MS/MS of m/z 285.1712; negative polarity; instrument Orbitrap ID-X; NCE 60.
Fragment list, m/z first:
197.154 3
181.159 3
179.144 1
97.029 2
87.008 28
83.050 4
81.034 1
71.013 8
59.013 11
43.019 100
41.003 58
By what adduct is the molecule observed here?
[M-H]-
Precursor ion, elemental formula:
C15H25O5-
Substructure-indicative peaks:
59.013 = acetate or sugar cross-ring ion
Write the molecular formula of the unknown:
C15H26O5
To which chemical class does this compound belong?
Fatty Acyls / Fatty acids and conjugates
Which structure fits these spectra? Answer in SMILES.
CCCCCC=CCCCC(C(=O)O)C(O)CC(=O)O
Identified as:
2-dec-4-enyl-3-hydroxypentanedioic acid
